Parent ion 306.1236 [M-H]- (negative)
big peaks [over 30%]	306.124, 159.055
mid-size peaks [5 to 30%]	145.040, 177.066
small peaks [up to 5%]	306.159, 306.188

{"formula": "C18H17N3O2", "precursor_ion": "C18H16N3O2-", "fragments": "159.055 C9H7N2O-; 145.040 C8H5N2O-", "smiles": "Cc1cc(C)cc(NC(=O)Cn2cnc3ccccc3c2=O)c1", "instrument": "Orbitrap ID-X", "collision_energy": "20% (normalized)"}
